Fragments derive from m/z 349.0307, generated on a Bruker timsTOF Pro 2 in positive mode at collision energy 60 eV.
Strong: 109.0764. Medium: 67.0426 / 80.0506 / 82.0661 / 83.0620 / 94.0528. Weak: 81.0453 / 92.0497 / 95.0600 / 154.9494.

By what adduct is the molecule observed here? [M+H]+
What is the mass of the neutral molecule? 348.0222
Fragment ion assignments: 109.0764 C6H9N2+; 83.0620 C4H7N2+; 80.0506 C5H6N+
Can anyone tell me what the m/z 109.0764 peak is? C6H9N2+
Which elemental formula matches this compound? C14H13BrN4O2
Inferred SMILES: Cn1nccc1CCn1c(-c2cccc(Br)c2)noc1=O
